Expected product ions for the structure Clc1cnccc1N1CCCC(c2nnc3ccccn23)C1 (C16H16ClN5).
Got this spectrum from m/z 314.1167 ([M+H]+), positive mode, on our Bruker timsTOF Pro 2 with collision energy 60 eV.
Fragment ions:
over 30%: [78.0347, 93.0454, 111.9954, 113.0032, 127.0190, 131.0612, 139.0062, 140.0139, 141.0218, 146.0718, 155.0376, 167.0376]
5 to 30%: [114.0107, 132.0558, 133.0634, 157.0634, 158.0716, 170.0713, 172.0879, 181.0531]
Collision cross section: 168.9
